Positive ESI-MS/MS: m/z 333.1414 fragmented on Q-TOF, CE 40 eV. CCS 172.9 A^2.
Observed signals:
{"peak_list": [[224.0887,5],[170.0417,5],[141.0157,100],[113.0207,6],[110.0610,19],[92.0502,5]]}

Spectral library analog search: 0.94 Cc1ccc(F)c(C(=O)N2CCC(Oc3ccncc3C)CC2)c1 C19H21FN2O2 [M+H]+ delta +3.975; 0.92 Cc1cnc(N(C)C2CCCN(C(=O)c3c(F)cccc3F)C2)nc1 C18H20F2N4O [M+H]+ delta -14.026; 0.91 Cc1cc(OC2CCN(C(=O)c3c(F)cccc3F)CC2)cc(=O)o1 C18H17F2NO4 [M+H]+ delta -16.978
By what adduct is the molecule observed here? [M+H]+
What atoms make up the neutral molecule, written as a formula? C18H18F2N2O2
Formula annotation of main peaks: 224.0887 C12H12F2NO+; 170.0417 C8H6F2NO+; 141.0157 C7H3F2O+; 113.0207 C6H3F2+
Molecular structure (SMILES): Cc1cccc(OC2CCN(C(=O)c3ccc(F)c(F)c3)CC2)n1
